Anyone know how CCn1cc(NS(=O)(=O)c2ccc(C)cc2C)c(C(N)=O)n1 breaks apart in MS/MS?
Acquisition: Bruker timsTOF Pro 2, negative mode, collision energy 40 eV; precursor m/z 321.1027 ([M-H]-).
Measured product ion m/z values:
mz 105.071 abund 15 | mz 151.022 abund 3 | mz 169.033 abund 100 | mz 249.058 abund 11 | mz 250.066 abund 2 | mz 278.097 abund 13 | mz 303.092 abund 4 | mz 321.104 abund 11
